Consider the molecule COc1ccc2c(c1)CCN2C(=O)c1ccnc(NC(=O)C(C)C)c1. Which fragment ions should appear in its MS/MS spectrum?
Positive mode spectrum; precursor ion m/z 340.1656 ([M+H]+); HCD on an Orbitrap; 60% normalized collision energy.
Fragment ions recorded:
94.053 999 C5H6N2+
149.084 692 C9H11NO+
148.076 501 C9H10NO+
134.060 394 C8H8NO+
121.040 310 C6H5N2O+
126.043 261
105.034 174 C7H5O+
66.034 148 C4H4N+
